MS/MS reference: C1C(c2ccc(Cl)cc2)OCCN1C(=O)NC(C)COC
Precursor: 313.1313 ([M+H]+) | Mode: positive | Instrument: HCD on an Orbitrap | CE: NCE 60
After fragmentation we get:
strong (>30%): 70.028 [C3H4NO+] 72.044 [C3H6NO+] 42.034 [C2H4N+]
medium (5-30%): 153.034 130.065 [C9H8N+] 125.015 [C7H6Cl+] 103.054 [C8H7+] 58.065 [C3H8N+] 180.021 [C9H7ClNO+] 119.073 [C8H9N+] 143.073 [C10H9N+] 45.033 [C2H5O+] 162.010 [C9H5ClN+] 139.031 [C8H8Cl+] 178.042 [C10H9ClN+] 145.088 [C10H11N+] 118.065 [C8H8N+] 117.057 [C8H7N+] 73.064 [C4H9O+] 128.062 [C10H8+]
